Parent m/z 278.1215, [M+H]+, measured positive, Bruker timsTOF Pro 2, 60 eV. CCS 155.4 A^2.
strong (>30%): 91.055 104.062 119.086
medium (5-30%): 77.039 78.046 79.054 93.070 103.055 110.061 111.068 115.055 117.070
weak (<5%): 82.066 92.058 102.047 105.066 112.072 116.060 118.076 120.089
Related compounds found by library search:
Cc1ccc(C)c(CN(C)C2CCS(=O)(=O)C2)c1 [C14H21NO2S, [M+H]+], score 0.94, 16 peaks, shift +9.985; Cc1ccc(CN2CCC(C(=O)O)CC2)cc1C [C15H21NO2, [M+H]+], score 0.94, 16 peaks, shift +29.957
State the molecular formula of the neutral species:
C15H19NO2S
Write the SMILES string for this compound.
O=S(Cc1nc(C)c(C)o1)Cc1cc(C)ccc1C
